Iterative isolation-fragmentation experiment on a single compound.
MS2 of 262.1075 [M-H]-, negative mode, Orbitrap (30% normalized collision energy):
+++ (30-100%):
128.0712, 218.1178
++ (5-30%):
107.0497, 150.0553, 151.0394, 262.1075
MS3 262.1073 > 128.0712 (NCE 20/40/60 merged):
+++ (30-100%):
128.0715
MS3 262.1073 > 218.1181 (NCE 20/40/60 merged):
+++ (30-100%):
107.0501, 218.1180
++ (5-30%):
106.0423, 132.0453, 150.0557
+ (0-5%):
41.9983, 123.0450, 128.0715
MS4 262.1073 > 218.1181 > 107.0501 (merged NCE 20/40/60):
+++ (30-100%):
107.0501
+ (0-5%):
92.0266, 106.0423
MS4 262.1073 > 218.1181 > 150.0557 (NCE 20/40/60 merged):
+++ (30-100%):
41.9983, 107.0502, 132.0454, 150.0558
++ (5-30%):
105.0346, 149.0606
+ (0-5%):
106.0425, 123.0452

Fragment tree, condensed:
C14H16NO4- -(C8H6O2)-> C6H10NO2-
C14H16NO4- -(CO2)-> C13H16NO2- -(C6H9NO)-> C7H7O-
C14H16NO4- -(CO2)-> C13H16NO2- -(C5H8)-> C8H8NO2-
Q: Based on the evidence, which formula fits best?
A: C14H17NO4
Q: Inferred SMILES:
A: Cc1ccc(O)c(C(=O)N2CCC(C(=O)O)CC2)c1
